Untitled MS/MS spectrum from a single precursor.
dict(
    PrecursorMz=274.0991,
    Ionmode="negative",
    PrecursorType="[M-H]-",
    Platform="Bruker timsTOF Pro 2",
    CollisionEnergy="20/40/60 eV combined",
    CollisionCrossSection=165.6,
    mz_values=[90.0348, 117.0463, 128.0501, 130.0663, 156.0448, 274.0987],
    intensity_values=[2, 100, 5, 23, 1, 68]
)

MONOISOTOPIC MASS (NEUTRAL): 275.1059. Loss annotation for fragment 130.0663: C8H4N2O. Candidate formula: C17H13N3O. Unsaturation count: 13. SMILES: N#Cc1ccc(NC(=O)Cc2c[nH]c3ccccc23)cc1. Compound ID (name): N-(4-cyanophenyl)-2-(1H-indol-3-yl)acetamide.
